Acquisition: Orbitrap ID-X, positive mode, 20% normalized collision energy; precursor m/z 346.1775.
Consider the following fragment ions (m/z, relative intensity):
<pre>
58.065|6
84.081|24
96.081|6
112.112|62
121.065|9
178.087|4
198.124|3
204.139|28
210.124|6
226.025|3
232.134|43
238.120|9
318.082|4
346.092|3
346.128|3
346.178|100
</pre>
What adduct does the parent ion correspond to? [M+H]+. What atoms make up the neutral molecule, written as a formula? C18H23N3O4. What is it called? 1-{3-[(3-METHYL-1,2,4-OXADIAZOL-5-YL)METHOXY]PIPERIDIN-1-YL}-2-(3-METHYLPHENOXY)ETHAN-1-ONE. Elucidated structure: Cc1cccc(OCC(=O)N2CCCC(OCc3nc(C)no3)C2)c1.
